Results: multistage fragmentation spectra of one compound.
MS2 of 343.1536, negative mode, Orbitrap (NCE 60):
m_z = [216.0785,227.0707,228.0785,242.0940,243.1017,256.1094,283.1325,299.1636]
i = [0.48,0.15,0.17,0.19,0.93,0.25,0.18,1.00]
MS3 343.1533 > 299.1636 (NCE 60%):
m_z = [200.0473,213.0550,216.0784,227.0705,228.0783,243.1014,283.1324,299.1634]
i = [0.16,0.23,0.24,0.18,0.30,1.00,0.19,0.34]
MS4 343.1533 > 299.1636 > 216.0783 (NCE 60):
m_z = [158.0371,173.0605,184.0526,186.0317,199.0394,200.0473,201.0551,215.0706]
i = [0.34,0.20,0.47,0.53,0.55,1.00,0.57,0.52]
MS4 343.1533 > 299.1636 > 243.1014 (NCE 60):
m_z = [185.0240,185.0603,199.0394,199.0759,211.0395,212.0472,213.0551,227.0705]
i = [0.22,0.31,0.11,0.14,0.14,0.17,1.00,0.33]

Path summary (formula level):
C20H23O5- -(CO2)-> C19H23O3- -(C6H11)-> C13H12O3-
C20H23O5- -(CO2)-> C19H23O3- -(C4H8)-> C15H15O3-
What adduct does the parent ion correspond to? [M-H]-
Which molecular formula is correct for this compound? C20H24O5
Structural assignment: CC(C)c1cc2c(c(O)c1O)C13CCCC(C)(C)C1C(OC3=O)C2=O
What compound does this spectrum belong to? Galdosol
